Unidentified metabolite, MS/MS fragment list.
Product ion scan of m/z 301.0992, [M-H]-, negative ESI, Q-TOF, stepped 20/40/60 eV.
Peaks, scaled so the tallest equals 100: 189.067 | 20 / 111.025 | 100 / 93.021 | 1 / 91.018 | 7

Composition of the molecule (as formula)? C16H15FN2O3
Annotation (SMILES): O=C(c1cccnc1O)N1CCC(Oc2cccc(F)c2)C1
Putative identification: 3-[3-(3-fluorophenoxy)pyrrolidine-1-carbonyl]pyridin-2-ol
